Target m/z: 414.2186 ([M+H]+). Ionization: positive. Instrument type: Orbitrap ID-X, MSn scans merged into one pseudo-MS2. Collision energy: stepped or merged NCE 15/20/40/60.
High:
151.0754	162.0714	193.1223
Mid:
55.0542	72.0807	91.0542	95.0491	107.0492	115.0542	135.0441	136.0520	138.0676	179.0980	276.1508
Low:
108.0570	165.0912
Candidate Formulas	C23H28FN3O3 (-0.4 ppm), C20H32ClF4NO (+1.1 ppm), C21H33FNO4P (-4.4 ppm); 43 CHNOPSFCl formulas within 5 ppm
Formula	C23H28FN3O3
Smiles	COc1ccc(C(NC(=O)NCCc2c[nH]c3ccc(F)cc23)C(C)C)cc1OC
Name	1-[1-(3,4-dimethoxyphenyl)-2-methylpropyl]-3-[2-(5-fluoro-1H-indol-3-yl)ethyl]urea
